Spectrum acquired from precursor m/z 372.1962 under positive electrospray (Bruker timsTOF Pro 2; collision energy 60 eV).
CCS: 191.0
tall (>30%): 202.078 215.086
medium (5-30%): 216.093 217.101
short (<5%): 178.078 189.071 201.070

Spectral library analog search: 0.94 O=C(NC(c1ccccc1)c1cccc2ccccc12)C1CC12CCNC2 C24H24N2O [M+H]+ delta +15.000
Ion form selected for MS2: [M+H]+
If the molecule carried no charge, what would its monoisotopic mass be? 371.1885
Formulas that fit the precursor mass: C25H25NO2 (+1.1 ppm), C14H33N3O4S2 (-6.3 ppm), C16H32F2NO2PS (+8.0 ppm), C13H22F5N7 (+8.7 ppm), C15H28F3N3O2S (+9.4 ppm); 57 CHNOPSFCl formulas within 10 ppm
Proposed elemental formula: C25H25NO2
Note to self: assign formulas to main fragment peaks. 217.101 C17H13+; 216.093 C17H12+; 215.086 C17H11+
Compound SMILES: O=C(NC(c1ccccc1)c1cccc2ccccc12)C1CC12CCOCC2
